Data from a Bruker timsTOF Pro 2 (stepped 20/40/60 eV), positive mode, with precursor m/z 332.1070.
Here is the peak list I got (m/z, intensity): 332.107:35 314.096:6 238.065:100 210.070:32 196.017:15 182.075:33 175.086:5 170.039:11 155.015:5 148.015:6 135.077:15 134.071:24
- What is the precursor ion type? [M+H-NH3]+
- What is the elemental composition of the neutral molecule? C16H20N4O3S
- Give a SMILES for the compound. CSc1nn(C)c(NC(=O)CCCOc2ccccc2)c1C(N)=O
